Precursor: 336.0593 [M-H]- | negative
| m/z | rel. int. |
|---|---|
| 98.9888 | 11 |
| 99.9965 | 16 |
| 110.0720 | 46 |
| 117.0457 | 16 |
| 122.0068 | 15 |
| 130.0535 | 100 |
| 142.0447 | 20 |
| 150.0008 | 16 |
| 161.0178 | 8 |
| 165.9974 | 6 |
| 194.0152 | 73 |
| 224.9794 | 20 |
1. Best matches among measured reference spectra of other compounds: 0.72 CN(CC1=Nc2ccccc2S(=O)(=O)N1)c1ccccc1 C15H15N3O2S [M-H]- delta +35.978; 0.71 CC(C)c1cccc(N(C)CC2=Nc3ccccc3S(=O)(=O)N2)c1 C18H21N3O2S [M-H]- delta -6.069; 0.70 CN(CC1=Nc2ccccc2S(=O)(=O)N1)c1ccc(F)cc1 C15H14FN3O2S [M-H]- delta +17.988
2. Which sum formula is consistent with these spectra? C13H15N5O2S2
3. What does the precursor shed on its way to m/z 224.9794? C5H9N3
4. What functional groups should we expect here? sulfonamide; thioether; benzene ring
5. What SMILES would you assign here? O=S1(=O)NC(CSc2nncn2C(C)C)=Nc2ccccc21
6. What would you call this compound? 3-({[4-(propan-2-yl)-4H-1,2,4-triazol-3-yl]sulfanyl}methyl)-2H-1lambda6,2,4-benzothiadiazine-1,1-dione
7. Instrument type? Bruker timsTOF Pro 2
8. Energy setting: 60 eV
9. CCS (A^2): 180.4
